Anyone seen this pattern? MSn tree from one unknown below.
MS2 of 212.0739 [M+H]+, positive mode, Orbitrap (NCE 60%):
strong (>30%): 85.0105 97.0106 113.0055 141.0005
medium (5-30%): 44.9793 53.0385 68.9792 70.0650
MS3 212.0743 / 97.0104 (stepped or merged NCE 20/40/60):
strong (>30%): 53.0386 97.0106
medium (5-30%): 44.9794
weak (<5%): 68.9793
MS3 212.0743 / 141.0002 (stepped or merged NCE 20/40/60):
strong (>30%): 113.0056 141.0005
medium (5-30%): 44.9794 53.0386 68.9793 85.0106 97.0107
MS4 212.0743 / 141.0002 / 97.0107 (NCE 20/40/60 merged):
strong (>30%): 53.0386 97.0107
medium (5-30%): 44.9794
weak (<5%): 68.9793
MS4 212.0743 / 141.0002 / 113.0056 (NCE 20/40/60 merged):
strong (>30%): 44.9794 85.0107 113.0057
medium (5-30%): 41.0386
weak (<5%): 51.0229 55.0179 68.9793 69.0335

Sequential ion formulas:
C10H14NO2S+, minus C5H9NO2 gives C5H5S+
C10H14NO2S+, minus C4H9N gives C6H5O2S+, minus CO2 gives C5H5S+
C10H14NO2S+, minus C4H9N gives C6H5O2S+, minus CO gives C5H5OS+
FORMULA: C10H13NO2S
NAME: 5-(pyrrolidin-1-ylmethyl)thiophene-2-carboxylic acid
SMILES: O=C(O)c1ccc(CN2CCCC2)s1
